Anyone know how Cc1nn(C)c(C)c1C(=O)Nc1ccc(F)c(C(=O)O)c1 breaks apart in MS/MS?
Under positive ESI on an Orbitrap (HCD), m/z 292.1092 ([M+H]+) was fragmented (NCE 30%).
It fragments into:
137.071 999 [C7H9N2O+] / 145.028 353 / 131.060 220 / 111.091 181 [C6H11N2+]
